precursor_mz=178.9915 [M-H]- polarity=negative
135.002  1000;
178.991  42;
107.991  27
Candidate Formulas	C5H6FO4P (0.0 ppm), C6H6ClFO3 (-1.0 ppm), C4H2F2N2O4 (+2.9 ppm), C7H4N2O2S (-3.2 ppm)
Formula	C7H4N2O2S
Fragments	135.002 C6H3N2S-
Neutral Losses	CO2 (carbon dioxide) to 135.002
Groups	carboxylic acid, thiophene, pyrimidine
Smiles	OC(=O)c1ncnc2sccc12
Instrument	Orbitrap ID-X
Collision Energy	NCE 20%
